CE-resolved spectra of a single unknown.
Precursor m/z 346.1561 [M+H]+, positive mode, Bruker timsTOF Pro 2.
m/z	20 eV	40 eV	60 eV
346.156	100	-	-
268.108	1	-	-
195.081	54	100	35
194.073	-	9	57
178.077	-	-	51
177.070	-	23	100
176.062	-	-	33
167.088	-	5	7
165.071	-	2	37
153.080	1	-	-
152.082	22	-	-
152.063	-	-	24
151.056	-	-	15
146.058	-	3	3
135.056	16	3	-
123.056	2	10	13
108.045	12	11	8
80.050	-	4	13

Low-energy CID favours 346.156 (C21H20N3O2+), whereas high-energy CID favours 177.070 (C14H9+).
fragments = 195.081 C14H11O+; 194.073 C12H8N3+; 177.070 C14H9+; 176.062 C14H8+; 165.071 C13H9+; 152.082 C7H10N3O+; 135.056 C7H7N2O+; 123.056 C6H7N2O+
formula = C21H19N3O2
smiles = O=C(c1ccccc1Cc1ccccc1)N1CCc2nc[nH]c(=O)c2C1
